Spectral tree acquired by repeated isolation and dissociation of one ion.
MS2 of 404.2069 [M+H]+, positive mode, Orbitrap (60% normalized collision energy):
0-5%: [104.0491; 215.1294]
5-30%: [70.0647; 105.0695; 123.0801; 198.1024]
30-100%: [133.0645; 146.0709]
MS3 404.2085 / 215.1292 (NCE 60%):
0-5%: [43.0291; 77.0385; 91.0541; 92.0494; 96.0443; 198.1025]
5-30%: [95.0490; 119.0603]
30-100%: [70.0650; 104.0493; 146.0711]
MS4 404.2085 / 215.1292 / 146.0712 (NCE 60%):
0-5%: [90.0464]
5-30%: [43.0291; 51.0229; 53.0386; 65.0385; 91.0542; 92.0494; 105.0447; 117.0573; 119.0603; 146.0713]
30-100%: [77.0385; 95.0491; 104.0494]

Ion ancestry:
C23H26N5O2+, minus C11H11NO2 gives C12H15N4+, minus C4H7N gives C8H8N3+
Q: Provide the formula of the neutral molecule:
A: C23H25N5O2
Q: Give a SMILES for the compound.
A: Cc1cc(C)cc(C(=O)NCC(=O)N2CCCC2c2nc(-c3ccccc3)n[nH]2)c1
